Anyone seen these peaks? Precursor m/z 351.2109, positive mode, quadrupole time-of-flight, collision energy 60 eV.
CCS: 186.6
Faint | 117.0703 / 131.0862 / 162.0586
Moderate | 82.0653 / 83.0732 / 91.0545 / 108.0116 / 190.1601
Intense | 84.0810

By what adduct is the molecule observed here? [M+H]+. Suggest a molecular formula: C19H30N2O2S. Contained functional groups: tertiary amine; sulfonamide; benzene ring; piperidine. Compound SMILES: CS(=O)(=O)N1CCC(N2CCC(CCc3ccccc3)CC2)CC1.
